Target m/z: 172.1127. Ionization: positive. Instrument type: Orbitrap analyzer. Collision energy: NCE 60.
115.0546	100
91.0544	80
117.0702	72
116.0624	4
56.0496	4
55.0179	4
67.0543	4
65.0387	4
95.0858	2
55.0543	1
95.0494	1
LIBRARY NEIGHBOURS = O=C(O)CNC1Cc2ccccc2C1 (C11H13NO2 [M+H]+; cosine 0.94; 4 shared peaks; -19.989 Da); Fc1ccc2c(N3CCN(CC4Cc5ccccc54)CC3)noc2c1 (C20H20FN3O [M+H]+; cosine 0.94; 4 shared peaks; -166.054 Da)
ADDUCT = [M+H]+
FORMULA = C12H13N
FRAGMENTS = 117.0702 C9H9+, 116.0624 C9H8+, 115.0546 C9H7+, 91.0544 C7H7+, 67.0543 C5H7+, 65.0387 C5H5+, 56.0496 C3H6N+
DIAGNOSTIC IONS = 91.0544 = benzyl/tropylium
SMILES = C#CCNC1CCc2ccccc21
NAME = rasagiline
